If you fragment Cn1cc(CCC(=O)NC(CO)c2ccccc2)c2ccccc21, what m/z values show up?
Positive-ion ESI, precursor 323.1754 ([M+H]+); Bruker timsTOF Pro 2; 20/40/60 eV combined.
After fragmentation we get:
# MZ,I(rel)
77.0387,4
103.0545,10
121.0652,6
128.0498,3
138.0917,4
143.0734,4
144.0813,100
186.0919,3
203.1184,5
323.1753,3
Collision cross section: 170.3
